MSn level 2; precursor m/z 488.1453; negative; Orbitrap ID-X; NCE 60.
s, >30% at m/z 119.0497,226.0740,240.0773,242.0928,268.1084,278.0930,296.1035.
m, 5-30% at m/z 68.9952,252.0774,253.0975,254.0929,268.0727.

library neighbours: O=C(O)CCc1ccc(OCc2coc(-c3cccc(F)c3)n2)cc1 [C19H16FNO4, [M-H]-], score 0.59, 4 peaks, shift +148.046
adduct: [M+HCOO]-
neutral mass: 443.1481
formula: C25H21N3O5
smiles: O1c2ccc(NC(=O)c3cccc(NC(=O)C4Cc5ccccc5O4)c3)cc2NC(=O)C1C
